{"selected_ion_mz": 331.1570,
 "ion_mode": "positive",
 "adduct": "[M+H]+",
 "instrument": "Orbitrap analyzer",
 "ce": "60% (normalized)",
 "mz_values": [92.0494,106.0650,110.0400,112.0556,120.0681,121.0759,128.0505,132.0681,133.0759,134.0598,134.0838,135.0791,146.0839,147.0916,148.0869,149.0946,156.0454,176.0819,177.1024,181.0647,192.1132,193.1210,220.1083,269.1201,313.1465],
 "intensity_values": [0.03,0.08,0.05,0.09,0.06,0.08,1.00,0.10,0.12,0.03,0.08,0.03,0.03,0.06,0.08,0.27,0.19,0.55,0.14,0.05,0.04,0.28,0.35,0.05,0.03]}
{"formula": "C17H19FN4O2", "smiles": "Cc1cc(F)cnc1C(=O)NCc1ccnc(N2CCOCC2)c1"}
